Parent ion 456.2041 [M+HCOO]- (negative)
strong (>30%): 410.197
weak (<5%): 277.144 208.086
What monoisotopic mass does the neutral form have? 411.2059. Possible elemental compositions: C25H25N5O (0.0 ppm), C11H28F3N7O6 (+1.4 ppm), C13H29N7O8 (-4.5 ppm); 37 CHNOPSFCl formulas within 5 ppm. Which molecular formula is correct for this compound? C25H25N5O. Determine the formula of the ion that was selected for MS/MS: C26H26N5O3-. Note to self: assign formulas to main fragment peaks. 410.197 C25H24N5O-. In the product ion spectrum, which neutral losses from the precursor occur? CH2O2 (formic acid from the adduct) to 410.197. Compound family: Organoheterocyclic compounds > Pyrroles > Substituted pyrroles. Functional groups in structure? amide; benzene ring; piperidine; pyrimidine. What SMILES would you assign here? O=C(Cn1cc(-c2ccccc2)c2ncnc(N3CCCCC3)c21)Nc1ccccc1. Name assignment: N-PHENYL-2-[7-PHENYL-4-(PIPERIDIN-1-YL)-5H-PYRROLO[3,2-D]PYRIMIDIN-5-YL]ACETAMIDE. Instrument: Orbitrap ID-X. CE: NCE 20.
